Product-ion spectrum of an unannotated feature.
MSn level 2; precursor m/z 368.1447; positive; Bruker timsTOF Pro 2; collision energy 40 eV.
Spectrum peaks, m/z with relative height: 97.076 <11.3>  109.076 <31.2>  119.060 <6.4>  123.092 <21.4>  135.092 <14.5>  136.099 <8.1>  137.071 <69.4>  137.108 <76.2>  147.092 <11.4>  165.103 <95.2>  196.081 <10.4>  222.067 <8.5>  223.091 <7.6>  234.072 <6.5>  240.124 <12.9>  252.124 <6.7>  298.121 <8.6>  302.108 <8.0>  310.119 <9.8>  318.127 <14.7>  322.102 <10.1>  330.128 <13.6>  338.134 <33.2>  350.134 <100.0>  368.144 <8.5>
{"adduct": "[M+H]+", "formula": "C15H16F3N7O", "smiles": "FC(F)(F)c1nnc2ccc(NC3CCOC3c3nccn3CC)nn12"}
